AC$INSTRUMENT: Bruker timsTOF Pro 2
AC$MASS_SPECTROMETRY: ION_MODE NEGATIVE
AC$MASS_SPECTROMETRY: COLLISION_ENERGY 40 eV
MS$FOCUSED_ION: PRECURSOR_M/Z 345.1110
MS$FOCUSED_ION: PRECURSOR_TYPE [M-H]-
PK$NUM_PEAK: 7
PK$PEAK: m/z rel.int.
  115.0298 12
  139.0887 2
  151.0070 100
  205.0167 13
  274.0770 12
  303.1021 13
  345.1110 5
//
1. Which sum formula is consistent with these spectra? C17H19ClN4O2
2. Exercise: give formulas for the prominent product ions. 303.1021 C15H16ClN4O-; 274.0770 C14H13ClN3O-; 205.0167 C10H6ClN2O-; 151.0070 C7H4ClN2-; 115.0298 C7H3N2-
3. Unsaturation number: 10
4. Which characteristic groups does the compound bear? amide, lactam, tertiary amine, nitrile, benzene ring, pyrrolidine, aryl chloride
5. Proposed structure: N#Cc1ccc(NC(=O)CCN2C3CCC2CC(=O)NC3)cc1Cl
